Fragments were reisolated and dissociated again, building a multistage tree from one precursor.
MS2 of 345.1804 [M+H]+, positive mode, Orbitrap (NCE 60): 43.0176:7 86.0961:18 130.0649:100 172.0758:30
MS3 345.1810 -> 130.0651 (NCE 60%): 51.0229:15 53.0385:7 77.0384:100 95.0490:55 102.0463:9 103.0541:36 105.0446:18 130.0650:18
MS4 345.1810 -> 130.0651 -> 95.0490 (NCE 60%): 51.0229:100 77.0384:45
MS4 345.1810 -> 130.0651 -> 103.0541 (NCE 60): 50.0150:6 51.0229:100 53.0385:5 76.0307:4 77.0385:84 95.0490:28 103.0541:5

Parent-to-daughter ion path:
C19H25N2O4+ -(C10H17NO4)-> C9H8N+ -(CHN)-> C8H7+
Formula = C19H24N2O4
Smiles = CC(=O)c1cn(CCC(=O)NC(CC(C)C)C(=O)O)c2ccccc12
